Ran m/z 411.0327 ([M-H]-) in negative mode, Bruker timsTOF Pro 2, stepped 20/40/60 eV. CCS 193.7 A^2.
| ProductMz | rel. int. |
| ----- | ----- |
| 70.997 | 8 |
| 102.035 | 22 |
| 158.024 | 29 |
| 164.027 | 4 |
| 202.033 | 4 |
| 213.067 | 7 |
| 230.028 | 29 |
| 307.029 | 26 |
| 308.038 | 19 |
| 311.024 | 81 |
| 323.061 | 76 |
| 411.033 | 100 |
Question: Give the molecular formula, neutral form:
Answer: C19H13ClN4O3S
Question: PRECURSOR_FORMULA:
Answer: C19H12ClN4O3S-
Question: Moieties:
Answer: amide; benzene ring; furan; aryl chloride
Question: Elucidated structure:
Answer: Cc1nnsc1C(=O)Nc1c(C(=O)Nc2cccc(Cl)c2)oc2ccccc12
Question: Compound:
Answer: N-{2-[(3-chlorophenyl)carbamoyl]-1-benzofuran-3-yl}-4-methyl-1,2,3-thiadiazole-5-carboxamide
